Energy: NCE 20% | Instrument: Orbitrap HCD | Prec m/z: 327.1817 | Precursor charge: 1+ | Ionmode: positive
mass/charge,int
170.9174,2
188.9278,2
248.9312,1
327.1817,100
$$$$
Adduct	[M+H]+
Formula	C18H22N4O2
